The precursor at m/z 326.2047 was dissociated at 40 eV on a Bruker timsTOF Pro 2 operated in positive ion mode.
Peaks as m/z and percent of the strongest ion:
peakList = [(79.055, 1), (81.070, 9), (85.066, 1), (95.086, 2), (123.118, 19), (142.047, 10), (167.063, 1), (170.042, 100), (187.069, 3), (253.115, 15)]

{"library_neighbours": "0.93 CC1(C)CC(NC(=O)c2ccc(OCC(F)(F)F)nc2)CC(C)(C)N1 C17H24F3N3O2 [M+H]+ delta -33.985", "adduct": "[M+H]+", "neutral_mass": "325.1966", "candidate_formulas": "C14H26F3N3O2 (-0.9 ppm), C17H25F2N3O (+2.6 ppm), C13H32N3O2PS (+6.6 ppm); 20 CHNOPSFCl formulas within 10 ppm", "formula": "C17H25F2N3O", "precursor_ion": "C17H26F2N3O+", "fragments": "253.115 C13H15F2N2O+; 170.042 C8H6F2NO+; 142.047 C7H6F2N+; 123.118 C9H15+; 81.070 C6H9+", "groups": "amide, secondary amine, pyridine, piperidine", "smiles": "CC(F)(F)c1ccc(C(=O)NC2CC(C)(C)NC(C)(C)C2)cn1", "name": "6-(1,1-difluoroethyl)-N-(2,2,6,6-tetramethylpiperidin-4-yl)pyridine-3-carboxamide"}
